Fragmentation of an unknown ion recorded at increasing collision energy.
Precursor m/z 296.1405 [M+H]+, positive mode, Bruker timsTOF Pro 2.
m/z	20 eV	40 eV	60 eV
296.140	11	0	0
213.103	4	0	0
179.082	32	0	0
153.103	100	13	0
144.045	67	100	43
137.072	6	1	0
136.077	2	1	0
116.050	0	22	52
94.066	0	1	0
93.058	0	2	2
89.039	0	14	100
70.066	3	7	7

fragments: 179.082 C9H11N2O2+, 153.103 C8H13N2O+, 144.045 C9H6NO+, 116.050 C8H6N+
formula: C17H17N3O2
smiles: Cc1cc(C2CCCN2C(=O)c2cc3ccccc3[nH]2)no1
